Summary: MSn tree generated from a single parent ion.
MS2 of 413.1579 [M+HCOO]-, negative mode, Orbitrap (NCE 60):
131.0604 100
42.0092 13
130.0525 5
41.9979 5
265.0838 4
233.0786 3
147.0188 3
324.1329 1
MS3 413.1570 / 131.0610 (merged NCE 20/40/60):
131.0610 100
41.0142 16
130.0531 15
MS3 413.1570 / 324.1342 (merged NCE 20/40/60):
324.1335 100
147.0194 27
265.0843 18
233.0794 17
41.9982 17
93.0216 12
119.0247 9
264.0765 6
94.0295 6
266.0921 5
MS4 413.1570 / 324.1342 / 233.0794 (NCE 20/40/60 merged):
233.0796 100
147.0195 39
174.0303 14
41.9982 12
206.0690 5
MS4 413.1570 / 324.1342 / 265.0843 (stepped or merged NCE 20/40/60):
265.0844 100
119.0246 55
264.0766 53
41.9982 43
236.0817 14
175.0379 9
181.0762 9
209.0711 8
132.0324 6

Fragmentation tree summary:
C19H21N6O5-, minus C11H14N4O5 gives C8H7N2-
1. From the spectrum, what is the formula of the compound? C18H20N6O3
2. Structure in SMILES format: COCCOc1cc(C(=O)NCc2nnnn2-c2ccc(C)cc2)ccn1
